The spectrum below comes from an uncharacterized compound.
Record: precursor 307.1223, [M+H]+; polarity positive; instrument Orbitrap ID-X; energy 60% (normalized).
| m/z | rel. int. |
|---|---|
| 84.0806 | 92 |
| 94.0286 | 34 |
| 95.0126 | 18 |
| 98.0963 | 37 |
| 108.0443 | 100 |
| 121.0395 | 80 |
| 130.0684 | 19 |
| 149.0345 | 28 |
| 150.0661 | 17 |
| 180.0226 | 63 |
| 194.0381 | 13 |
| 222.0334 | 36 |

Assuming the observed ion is [M+H]+, M is 307.1223 - 1.0073 = 306.1150 Da.
Within 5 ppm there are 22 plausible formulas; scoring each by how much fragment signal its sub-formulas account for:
C14H18N4O2S -0.1 ppm, 100%
C11H16F2N4O4 +3.5 ppm, 84%
C11H19FN4O3S -3.8 ppm, 74%
A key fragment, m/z 130.0684, matches C6H12NS+ derived from C14H18N4O2S and has no counterpart in C11H16F2N4O4.
Taking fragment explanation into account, C14H18N4O2S ranks highest (-0.1 ppm; RDBE 8).
Fragment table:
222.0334 C9H8N3O2S+, loss of piperidine (C5H11N)
194.0381 C8H8N3OS+, loss of C6H11NO
180.0226 C7H6N3OS+, loss of C7H13NO
150.0661 C7H8N3O+, loss of C7H11NOS
130.0684 C6H12NS+, loss of C8H7N3O2
98.0963 C6H12N+, loss of C8H7N3O2S
84.0806 C5H10N+, loss of C9H9N3O2S; tetrahydropyridinium (piperidine type)
Bond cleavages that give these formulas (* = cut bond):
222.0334 *C(=O)CSc1nnc(-c2ccco2)n1C
194.0381 *CSc1nnc(-c2ccco2)n1C
180.0226 *Sc1nnc(-c2ccco2)n1C
150.0661 *c1nnc(-c2ccco2)n1C
With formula C14H18N4O2S, the structure that explains the spectrum is n1nc(-c2ccco2)n(C)c1SCC(=O)N1CCCCC1.
